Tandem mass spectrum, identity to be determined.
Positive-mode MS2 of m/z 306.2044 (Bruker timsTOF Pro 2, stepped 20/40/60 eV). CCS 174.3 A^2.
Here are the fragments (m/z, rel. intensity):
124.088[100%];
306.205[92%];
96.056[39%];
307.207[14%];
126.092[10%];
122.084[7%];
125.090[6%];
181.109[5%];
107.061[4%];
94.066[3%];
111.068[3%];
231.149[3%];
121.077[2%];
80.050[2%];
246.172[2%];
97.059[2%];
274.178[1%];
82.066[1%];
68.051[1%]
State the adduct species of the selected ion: [M+H]+
What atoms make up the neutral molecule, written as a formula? C14H23N7O
Structure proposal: CCn1nc(C)c(CN2CC(OC)C(c3cn(C)nn3)C2)n1
